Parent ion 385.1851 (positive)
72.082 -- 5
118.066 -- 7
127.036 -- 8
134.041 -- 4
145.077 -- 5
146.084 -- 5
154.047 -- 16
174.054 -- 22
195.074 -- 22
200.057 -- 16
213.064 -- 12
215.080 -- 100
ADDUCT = [M+H]+
CANDIDATE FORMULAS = C20H27ClF2N2O (-0.5 ppm), C18H23F3N4O2 (+1.3 ppm), C17H33FO4S2 (-6.8 ppm), C14H30Cl2N6O2 (-7.6 ppm); 82 CHNOPSFCl formulas within 10 ppm
FORMULA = C18H23F3N4O2
FRAGMENTS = 215.080 C10H10F3N2+; 200.057 C9H7F3N2+; 174.054 C8H7F3N+
SMILES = CCN1CCCN(C(=O)C2CCc3nc(C)nc(C(F)(F)F)c3C2)CC1=O
INSTRUMENT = Bruker timsTOF Pro 2
COLLISION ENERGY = 60 eV
CCS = 186.1
